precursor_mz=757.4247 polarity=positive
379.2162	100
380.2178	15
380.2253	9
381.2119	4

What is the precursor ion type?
[2M+H]+
Molecular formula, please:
C19H30N4O2S
Peak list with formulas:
379.2162 C19H31N4O2S+
MS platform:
Bruker timsTOF Pro 2
Collision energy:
20 eV
CCS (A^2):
281.9
